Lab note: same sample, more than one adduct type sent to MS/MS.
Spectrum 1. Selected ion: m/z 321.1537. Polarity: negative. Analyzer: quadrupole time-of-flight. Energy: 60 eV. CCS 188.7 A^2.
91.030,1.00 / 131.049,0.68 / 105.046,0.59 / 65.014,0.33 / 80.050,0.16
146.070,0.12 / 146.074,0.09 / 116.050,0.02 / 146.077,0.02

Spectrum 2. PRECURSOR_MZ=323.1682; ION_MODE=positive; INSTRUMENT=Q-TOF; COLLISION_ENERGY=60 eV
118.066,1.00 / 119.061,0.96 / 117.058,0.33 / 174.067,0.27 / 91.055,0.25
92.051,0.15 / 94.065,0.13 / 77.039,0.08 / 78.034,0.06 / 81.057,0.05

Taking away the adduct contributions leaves 322.1610 from 321.1537 as [M-H]-; 322.1609 from 323.1682 as [M+H]+.
Q: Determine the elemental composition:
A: C16H20F2N4O
Q: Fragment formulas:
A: from the [M+H]+ precursor, 174.067 C9H8N3O+; 94.065 C6H8N+; 91.055 C7H7+; 78.034 C5H4N+; 77.039 C6H5+
Q: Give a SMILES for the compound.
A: Cn1ccc(-c2cc(C(=O)NC3CCC(C(F)F)CC3)n[nH]2)c1
